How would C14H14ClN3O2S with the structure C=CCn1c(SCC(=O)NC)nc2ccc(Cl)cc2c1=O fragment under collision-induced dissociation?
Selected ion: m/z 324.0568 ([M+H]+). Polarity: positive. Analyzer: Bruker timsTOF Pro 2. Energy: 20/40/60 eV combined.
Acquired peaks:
111.000: 4; 166.006: 26; 224.989: 3 [C9H6ClN2OS+]; 252.983: 7 [C10H6ClN2O2S+]; 293.016: 100 [C13H10ClN2O2S+]; 324.058: 4 [C14H15ClN3O2S+]
Collision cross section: 170.0
